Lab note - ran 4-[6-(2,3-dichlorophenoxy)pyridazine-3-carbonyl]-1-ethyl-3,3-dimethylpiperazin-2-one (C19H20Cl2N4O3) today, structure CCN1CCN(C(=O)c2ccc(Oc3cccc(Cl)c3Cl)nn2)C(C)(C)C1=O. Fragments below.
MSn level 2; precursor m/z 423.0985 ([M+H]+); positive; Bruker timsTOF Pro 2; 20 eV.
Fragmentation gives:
{"Mz": [140.108, 310.015, 337.063, 338.062, 395.105, 405.088, 423.100], "relInt": [15, 13, 100, 17, 2, 11, 63]}
Ion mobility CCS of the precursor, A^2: 202.8
